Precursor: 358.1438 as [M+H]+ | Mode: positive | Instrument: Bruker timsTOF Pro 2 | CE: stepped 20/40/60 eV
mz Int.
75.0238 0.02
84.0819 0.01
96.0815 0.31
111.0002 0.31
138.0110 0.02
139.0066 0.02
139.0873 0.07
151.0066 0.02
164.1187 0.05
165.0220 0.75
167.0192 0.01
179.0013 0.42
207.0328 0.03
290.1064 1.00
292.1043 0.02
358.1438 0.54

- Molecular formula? C18H20ClN5O
- Enter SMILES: n1oc(CCN2CCC(n3ccnc3)CC2)nc1-c1cccc(Cl)c1
- Any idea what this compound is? 1-{2-[3-(3-chlorophenyl)-1,2,4-oxadiazol-5-yl]ethyl}-4-(1H-imidazol-1-yl)piperidine
